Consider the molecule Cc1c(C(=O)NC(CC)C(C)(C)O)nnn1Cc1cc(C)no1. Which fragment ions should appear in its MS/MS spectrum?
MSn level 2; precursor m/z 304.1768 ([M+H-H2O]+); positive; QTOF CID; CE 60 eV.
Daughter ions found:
LARGE, > 30 % at m/z 96.0454 [C5H6NO+].
MEDIUM, 5–30 % at m/z 134.0496,108.0815 [C7H10N+].
CCS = 181.2
